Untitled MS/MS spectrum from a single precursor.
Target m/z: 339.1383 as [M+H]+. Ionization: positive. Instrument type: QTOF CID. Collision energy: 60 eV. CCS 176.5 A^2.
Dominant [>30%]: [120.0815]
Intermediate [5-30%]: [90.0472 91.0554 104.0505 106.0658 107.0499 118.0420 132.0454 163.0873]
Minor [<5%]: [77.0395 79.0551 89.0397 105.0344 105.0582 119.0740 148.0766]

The [M+H]+ assignment implies a neutral mass of 339.1383 - 1.0073 = 338.1310 Da.
67 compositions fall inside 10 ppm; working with C16H22N2O4S (+2.9 ppm; RDBE 7).
Annotated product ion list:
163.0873 C9H11N2O+, loss of C7H12O3S
132.0454 C8H6NO+, loss of C8H17NO3S
120.0815 C8H10N+, loss of C8H13NO4S
91.0554 C7H7+, loss of C9H16N2O4S; benzyl/tropylium
90.0472 C7H6+, loss of C9H17N2O4S
Substructure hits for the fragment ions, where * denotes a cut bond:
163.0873 *NCc1ccc(C(=O)NC)cc1
132.0454 *c1ccc(C(=O)NC)cc1
91.0554 *Cc1ccc(*)cc1
90.0472 *Cc1ccc(*)cc1
Note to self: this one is CNC(=O)c1ccc(CNC(=O)C(C)(C)S(=O)(=O)C2CC2)cc1, C16H22N2O4S.
